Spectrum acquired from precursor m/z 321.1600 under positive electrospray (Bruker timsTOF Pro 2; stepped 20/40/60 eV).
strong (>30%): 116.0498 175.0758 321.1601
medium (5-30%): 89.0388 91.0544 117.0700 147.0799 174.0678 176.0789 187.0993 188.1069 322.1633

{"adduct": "[M+H]+", "neutral_mass": "320.1525", "precursor_ion": "C20H21N2O2+", "fragments": "175.0758 C11H11O2+; 116.0498 C8H6N+; 89.0388 C7H5+", "diagnostic_ions": "91.0544 = benzyl/tropylium", "formula": "C20H20N2O2", "rdbe": "12", "groups": "amide, phenol, nitrile, benzene ring", "smiles": "CN(Cc1ccc(C#N)cc1)C(=O)c1cc2c(cc1O)CCCC2"}
